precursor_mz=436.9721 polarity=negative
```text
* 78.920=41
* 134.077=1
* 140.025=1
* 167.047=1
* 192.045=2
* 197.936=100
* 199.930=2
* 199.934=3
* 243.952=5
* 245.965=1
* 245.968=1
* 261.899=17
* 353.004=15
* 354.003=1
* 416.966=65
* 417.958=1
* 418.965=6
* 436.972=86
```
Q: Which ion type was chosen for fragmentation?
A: [M-H]-
Q: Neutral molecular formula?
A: C16H12BrFN4O3S
Q: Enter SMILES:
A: c1(-c2n[nH]c(NS(=O)(=O)c3cc(Br)c(C#N)cc3F)c2C)ccc(C)o1
Q: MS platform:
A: Bruker timsTOF Pro 2
Q: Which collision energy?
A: stepped 20/40/60 eV
Q: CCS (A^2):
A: 189.8
